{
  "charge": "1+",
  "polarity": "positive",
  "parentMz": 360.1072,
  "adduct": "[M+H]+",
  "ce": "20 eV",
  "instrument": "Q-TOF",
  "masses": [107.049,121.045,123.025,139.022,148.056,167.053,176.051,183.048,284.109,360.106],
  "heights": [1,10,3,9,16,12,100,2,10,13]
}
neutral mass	359.0991
precursor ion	C19H19FNO3S+
fragments	176.051 C10H7FNO+, 167.053 C9H11OS+, 148.056 C9H7FN+
formula	C19H18FNO3S
rdbe	11
groups	benzene ring, aryl fluoride
smiles	Cc1ccccc1OCCS(=O)Cc1coc(-c2ccc(F)cc2)n1
name	2-(4-fluorophenyl)-4-{[2-(2-methylphenoxy)ethanesulfinyl]methyl}-1,3-oxazole
